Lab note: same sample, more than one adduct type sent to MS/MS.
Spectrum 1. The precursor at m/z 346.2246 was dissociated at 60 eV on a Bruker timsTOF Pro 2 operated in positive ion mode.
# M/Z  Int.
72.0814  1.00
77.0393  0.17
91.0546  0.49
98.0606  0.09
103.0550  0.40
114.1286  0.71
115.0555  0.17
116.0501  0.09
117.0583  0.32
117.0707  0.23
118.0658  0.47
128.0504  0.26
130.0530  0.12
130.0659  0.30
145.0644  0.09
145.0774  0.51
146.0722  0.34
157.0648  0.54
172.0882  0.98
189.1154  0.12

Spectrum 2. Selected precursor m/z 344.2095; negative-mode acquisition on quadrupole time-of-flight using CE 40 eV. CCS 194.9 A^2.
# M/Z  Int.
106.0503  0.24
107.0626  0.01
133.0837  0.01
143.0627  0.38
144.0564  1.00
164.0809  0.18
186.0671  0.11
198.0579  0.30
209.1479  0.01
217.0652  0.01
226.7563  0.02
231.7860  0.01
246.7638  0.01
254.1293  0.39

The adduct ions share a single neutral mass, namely 345.2173 from 346.2246 as [M+H]+, 345.2168 from 344.2095 as [M-H]-.
Q: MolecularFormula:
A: C18H27N5O2
Q: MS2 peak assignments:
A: from the [M-H]- precursor, 186.0671 C10H8N3O-; 144.0564 C8H6N3-; 143.0627 C9H7N2-
Q: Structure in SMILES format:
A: CC(NC(=O)N(CC(C)(C)O)C(C)C)c1cccc(-n2cncn2)c1
